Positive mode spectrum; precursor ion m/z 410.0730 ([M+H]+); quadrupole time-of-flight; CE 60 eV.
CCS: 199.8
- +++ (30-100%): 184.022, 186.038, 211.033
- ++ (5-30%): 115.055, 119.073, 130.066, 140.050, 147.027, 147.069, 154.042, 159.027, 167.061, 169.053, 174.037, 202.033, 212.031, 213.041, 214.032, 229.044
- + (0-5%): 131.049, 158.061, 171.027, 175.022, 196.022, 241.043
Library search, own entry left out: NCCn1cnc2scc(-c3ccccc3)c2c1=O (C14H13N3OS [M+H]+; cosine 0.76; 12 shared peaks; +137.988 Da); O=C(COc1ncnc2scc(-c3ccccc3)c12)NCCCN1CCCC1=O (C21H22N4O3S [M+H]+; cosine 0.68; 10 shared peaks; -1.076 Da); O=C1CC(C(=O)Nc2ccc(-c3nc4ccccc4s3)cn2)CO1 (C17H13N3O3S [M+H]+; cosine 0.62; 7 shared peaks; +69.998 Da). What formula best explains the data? C21H16ClN3O2S. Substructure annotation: amide, benzene ring, thiophene, pyrimidine, aryl chloride. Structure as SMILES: Cc1ccc(Cl)cc1NC(=O)Cn1cnc2scc(-c3ccccc3)c2c1=O.
